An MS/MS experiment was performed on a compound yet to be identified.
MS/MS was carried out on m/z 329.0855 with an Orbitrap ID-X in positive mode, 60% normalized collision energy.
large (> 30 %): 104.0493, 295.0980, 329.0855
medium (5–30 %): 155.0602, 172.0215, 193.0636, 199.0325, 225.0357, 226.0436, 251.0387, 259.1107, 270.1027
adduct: [M+H]+
formula: C19H12N4S
smiles: c12c(N)c(C#N)sc1nnc(-c1ccccc1)c2-c1ccccc1
